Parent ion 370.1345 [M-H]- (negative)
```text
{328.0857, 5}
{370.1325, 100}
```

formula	C18H21N5O2S
fragments	328.0857 C15H14N5O2S-
smiles	Cc1ncc(-c2ccnc(Nc3ccc(S(C)(=O)=O)cc3)n2)n1C(C)C
instrument	Orbitrap ID-X
collision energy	NCE 20%
